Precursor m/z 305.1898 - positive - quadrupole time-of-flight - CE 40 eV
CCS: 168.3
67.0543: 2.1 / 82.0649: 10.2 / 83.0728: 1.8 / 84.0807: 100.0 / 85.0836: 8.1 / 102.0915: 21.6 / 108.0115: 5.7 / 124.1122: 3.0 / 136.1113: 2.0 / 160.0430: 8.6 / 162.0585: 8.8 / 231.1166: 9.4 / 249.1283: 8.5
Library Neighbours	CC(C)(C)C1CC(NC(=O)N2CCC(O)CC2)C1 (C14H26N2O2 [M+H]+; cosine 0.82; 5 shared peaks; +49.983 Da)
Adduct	[M+H]+
Candidate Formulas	C14H25F5O (-0.1 ppm), C22H24O (-0.6 ppm), C14H28N2O3S (+1.5 ppm), C17H24F4 (+3.6 ppm), C16H29ClO3 (+6.6 ppm); 14 CHNOPSFCl formulas within 10 ppm
Formula	C14H28N2O3S
Fragments	249.1283 C10H21N2O3S+, 231.1166 C10H19N2O2S+, 162.0585 C6H12NO2S+, 160.0430 C6H10NO2S+, 108.0115 C2H6NO2S+, 102.0915 C5H12NO+, 84.0807 C5H10N+, 82.0649 C5H8N+
Smiles	CC1(C)CC(NCC2CCN(S(C)(=O)=O)C2)C(C)(C)O1
